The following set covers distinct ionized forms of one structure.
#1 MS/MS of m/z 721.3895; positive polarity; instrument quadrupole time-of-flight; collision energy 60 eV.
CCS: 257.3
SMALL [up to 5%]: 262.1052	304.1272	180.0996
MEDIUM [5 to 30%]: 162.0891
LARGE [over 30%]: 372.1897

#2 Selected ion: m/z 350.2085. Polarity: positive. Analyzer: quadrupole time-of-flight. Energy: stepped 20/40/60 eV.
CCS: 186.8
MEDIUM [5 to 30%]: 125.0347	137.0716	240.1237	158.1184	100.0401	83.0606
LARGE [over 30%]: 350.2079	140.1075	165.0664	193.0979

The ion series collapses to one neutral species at 349.2001 from 721.3895 as [2M+Na]+, 349.2012 from 350.2085 as [M+H]+.
{"formula": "C18H27N3O4", "fragments": "from the [M+H]+ precursor, 193.0979 C10H13N2O2+, 165.0664 C8H9N2O2+, 140.1075 C8H14NO+, 137.0716 C7H9N2O+, 125.0347 C5H5N2O2+", "smiles": "c1(C2CCCC2)noc(CCC(=O)N2CCCCC2CCC(=O)O)n1"}
